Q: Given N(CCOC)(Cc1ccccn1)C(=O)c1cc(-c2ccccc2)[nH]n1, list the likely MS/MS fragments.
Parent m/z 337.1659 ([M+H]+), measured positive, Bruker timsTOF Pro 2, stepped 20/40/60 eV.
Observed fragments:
337.1663 (53, C19H21N4O2+), 305.1400 (40, C18H17N4O+), 171.0559 (100, C10H7N2O+), 167.1185 (20, C9H15N2O+), 135.0921 (23, C8H11N2+), 116.0499 (34, C8H6N+), 115.0545 (16), 92.0495 (14, C6H6N+)
Ion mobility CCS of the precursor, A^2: 183.1
